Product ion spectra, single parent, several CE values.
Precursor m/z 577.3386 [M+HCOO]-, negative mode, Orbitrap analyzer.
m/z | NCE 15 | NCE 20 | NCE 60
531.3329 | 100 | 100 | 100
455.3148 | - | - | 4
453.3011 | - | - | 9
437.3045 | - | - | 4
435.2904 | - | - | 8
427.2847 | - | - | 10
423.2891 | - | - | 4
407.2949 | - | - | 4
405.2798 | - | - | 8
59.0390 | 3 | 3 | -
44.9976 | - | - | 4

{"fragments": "531.3329 C31H47O7-; 427.2847 C27H39O4-", "formula": "C31H48O7", "smiles": "COC(=O)C1(C)CCC2(C(=O)O)CCC3(C)C(=CCC4C5(C)CC(O)C(O)C(C)(CO)C5CCC43C)C2C1", "name": "Phytolaccagenin", "main_genus": "Phytolacca"}
